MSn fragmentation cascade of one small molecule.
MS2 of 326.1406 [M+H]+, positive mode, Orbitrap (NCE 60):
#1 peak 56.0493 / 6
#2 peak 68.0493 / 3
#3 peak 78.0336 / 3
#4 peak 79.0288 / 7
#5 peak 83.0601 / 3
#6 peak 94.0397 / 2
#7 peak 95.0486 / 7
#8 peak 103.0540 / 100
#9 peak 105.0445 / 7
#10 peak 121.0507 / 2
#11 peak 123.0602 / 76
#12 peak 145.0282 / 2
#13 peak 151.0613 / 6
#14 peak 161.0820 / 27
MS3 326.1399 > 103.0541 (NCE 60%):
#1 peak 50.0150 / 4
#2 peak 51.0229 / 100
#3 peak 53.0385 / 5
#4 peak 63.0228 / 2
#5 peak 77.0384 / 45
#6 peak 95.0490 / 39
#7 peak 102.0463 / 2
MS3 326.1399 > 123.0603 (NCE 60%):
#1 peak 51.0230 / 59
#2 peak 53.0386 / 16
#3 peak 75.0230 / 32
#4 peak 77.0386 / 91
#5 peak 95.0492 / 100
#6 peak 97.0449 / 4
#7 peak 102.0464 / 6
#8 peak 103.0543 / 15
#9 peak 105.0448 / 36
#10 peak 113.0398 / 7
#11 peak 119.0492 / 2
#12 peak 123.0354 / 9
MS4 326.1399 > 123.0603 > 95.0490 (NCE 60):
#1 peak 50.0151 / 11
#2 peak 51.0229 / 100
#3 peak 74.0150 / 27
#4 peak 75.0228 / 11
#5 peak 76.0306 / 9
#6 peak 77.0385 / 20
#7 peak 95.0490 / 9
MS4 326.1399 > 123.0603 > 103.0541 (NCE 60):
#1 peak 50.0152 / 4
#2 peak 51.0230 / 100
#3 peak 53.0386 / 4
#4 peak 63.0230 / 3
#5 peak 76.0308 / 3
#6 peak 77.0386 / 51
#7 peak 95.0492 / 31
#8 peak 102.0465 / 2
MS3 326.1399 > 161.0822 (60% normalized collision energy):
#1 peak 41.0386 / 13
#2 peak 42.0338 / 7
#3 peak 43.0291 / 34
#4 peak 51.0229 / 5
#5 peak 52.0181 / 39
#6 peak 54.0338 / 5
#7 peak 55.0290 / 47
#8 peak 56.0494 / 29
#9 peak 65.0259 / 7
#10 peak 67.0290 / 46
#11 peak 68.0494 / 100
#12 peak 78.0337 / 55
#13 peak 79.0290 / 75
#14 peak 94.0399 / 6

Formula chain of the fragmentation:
C17H17FN5O+ -(C9H10FN5O)-> C8H7+
C17H17FN5O+ -(C9H9N5O)-> C8H8F+ -(FH)-> C8H7+
C17H17FN5O+ -(C9H8FNO)-> C8H9N4+
Q: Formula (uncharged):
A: C17H16FN5O
Q: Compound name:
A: 3-cyclopropyl-N-[2-(4-fluorophenyl)ethyl]-[1,2,4]triazolo[4,3-b]pyridazine-6-carboxamide
Q: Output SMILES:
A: O=C(NCCc1ccc(F)cc1)c1ccc2nnc(C3CC3)n2n1
